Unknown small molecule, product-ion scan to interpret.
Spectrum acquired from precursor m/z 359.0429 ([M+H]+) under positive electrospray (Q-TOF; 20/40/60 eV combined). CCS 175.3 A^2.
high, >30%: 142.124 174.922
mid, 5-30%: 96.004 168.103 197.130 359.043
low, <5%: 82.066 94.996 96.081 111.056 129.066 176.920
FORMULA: C14H19BrN2O2S
SMILES: CC1(C2CC2)CN(C(=O)NCc2ccc(Br)s2)CCO1
NAME: N-[(5-bromothiophen-2-yl)methyl]-2-cyclopropyl-2-methylmorpholine-4-carboxamide
